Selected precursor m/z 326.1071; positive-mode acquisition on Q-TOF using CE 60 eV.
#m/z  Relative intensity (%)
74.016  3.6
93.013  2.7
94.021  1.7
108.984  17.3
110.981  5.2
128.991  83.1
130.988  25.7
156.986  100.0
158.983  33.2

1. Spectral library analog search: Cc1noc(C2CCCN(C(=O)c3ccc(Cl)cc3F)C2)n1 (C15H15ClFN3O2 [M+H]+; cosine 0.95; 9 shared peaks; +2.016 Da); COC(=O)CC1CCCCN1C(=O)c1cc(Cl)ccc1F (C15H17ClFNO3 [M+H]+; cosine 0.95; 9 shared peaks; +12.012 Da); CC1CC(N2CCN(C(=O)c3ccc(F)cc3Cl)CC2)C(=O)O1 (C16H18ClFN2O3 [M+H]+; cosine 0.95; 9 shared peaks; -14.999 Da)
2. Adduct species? [M+H]+
3. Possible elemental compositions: C12H20FNO6S (+0.9 ppm), C11H18F2N3O4P (-1.5 ppm), C15H17ClFN3O2 (+1.5 ppm); 54 CHNOPSFCl formulas within 10 ppm
4. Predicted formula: C15H17ClFN3O2
5. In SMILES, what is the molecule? Clc1ccc(C(=O)NC(C)c2nc(C(C)(C)C)no2)c(F)c1
